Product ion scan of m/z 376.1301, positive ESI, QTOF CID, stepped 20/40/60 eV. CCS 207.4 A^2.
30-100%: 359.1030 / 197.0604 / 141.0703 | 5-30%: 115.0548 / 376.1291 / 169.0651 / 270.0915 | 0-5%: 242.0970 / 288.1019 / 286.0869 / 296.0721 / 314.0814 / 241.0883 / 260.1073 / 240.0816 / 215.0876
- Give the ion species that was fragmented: [M+H]+
- Best-fit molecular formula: C21H17N3O4
- Which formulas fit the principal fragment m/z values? 359.1030 C21H15N2O4+; 197.0604 C13H9O2+; 141.0703 C11H9+
- Putative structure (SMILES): NC(=O)c1cc(NC(=O)c2cccc(Oc3ccccc3)c2)cc(C(N)=O)c1
